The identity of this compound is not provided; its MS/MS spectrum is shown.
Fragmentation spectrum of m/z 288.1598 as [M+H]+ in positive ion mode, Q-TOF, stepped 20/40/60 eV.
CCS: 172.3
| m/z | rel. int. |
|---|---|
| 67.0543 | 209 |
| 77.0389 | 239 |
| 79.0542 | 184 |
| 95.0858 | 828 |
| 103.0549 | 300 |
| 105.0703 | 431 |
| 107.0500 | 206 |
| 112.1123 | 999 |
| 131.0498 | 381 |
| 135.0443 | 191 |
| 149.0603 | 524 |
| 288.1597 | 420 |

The [M+H]+ assignment implies a neutral mass of 288.1598 - 1.0073 = 287.1525 Da.
16 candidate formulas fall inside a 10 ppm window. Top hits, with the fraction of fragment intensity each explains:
C10H21N7OS -1.1 ppm, 92%
C17H21NO3 +1.3 ppm, 100%
C11H22N5O2P +4.9 ppm, 92%
C10H18FN7O2 +6.7 ppm, 92%
Note: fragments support C17H21NO3 best. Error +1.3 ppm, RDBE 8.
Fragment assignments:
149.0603 C9H9O2+, loss of C8H13NO
131.0498 C9H7O+, loss of C8H15NO2
112.1123 C7H14N+, loss of C10H8O3
107.0500 C7H7O+, loss of C10H15NO2
105.0703 C8H9+, loss of C9H13NO3
103.0549 C8H7+, loss of C9H15NO3
95.0858 C7H11+, loss of C10H11NO3
77.0389 C6H5+, loss of C11H17NO3; phenyl
67.0543 C5H7+, loss of C12H15NO3
Correct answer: O=C(CCc1ccc(C(=O)O)cc1)NCC1CC=CCC1 with formula C17H21NO3
